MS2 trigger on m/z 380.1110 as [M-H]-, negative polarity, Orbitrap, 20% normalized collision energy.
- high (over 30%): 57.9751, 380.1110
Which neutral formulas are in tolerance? C9H16F5N7O4 (-0.3 ppm), C17H23N3O3S2 (+0.5 ppm), C20H19F4NS (+2.2 ppm), C16H19F4NO5 (-4.4 ppm), C12H23F3NO7P (+4.9 ppm); 64 CHNOPSFCl formulas within 5 ppm
Identify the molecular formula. C17H23N3O3S2
Q: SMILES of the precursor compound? CC1(C)Cc2cc(S(=O)(=O)NCc3nnc(C(C)(C)C)s3)ccc2O1
